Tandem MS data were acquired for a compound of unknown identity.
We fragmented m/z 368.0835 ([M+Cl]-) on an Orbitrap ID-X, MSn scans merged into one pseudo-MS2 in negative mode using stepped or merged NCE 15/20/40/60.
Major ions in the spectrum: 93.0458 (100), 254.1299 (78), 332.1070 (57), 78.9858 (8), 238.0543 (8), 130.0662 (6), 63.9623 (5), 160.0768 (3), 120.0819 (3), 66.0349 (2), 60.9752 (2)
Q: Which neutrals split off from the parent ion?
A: ClH (hydrogen chloride) to 332.1070
Q: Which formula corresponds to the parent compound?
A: C16H19N3O3S
Q: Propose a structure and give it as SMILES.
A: Cc1ccc(C)c(N(CC(=O)Nc2cccnc2)S(C)(=O)=O)c1
